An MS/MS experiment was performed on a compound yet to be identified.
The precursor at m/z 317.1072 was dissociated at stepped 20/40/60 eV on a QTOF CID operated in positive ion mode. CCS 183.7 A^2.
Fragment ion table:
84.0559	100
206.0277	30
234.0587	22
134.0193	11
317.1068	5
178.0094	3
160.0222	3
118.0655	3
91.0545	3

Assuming [M+H]+, what neutral mass results? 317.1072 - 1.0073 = 316.0999 Da.
Mass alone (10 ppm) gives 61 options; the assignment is C15H16N4O2S, error +1.7 ppm, RDBE 10.
Fragment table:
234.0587 C12H12NO2S+, loss of C3H5N3
206.0277 C10H8NO2S+, loss of C5H9N3
160.0222 C9H6NS+, loss of C6H11N3O2
134.0193 C8H6S+, loss of C7H11N4O2
84.0559 C3H6N3+, loss of C12H11NO2S
Explained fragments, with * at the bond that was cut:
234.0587 *CNc1ccc2sc(C(=O)OCC)cc2c1
160.0222 *CNc1ccc2sc(*)cc2c1
134.0193 *c1ccc2sc(*)cc2c1
84.0559 *c1nncn1C
The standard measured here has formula C15H16N4O2S and structure CCOC(=O)c1cc2cc(NCc3nncn3C)ccc2s1.
